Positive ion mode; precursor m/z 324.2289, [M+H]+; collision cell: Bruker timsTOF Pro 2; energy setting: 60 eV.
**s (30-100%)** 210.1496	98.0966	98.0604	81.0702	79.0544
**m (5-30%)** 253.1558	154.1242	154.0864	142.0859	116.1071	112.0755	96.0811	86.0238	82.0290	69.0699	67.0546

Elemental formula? C17H29N3O3. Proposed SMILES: CCC1CN(C(=O)C2CCN(C(=O)N3CCCC3)CC2)CC1O.
